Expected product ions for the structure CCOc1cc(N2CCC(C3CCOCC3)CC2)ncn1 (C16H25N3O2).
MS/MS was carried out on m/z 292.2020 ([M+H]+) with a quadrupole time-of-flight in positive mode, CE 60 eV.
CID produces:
strong (>30%): 96.0324 [C4H4N2O+] 124.0510 [C5H6N3O+] 150.0666 [C7H8N3O+] 178.0980 [C9H12N3O+]
medium (5-30%): 77.0393 [C6H5+] 79.0298 [C4H3N2+] 79.0550 [C6H7+] 81.0705 [C6H9+] 84.0816 [C5H10N+] 91.0548 [C7H7+] 95.0248 [C4H3N2O+] 136.0512 [C6H6N3O+] 137.0605 138.0664 [C6H8N3O+] 164.0822 [C8H10N3O+] 264.1715 [C14H22N3O2+]
Collision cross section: 177.5
